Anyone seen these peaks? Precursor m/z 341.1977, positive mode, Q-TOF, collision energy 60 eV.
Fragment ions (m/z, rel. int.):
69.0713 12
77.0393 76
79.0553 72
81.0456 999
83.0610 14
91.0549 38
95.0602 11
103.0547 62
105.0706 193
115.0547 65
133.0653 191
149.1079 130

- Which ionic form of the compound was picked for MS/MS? [M+H]+
- Calc. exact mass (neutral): 340.1899
- For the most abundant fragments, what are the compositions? 149.1079 C9H13N2+, 133.0653 C9H9O+, 115.0547 C9H7+, 105.0706 C8H9+, 103.0547 C8H7+, 81.0456 C4H5N2+, 79.0553 C6H7+, 77.0393 C6H5+
- What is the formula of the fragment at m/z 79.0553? C6H7+
- Fingerprint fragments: 91.0549 = benzyl/tropylium; 77.0393 = phenyl
- Provide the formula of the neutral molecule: C19H24N4O2
- What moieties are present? alcohol; urea; benzene ring; pyrazole
- Structure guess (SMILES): c1cn(C2CCCC2)nc1CNC(=O)NC1c2ccccc2CC1O
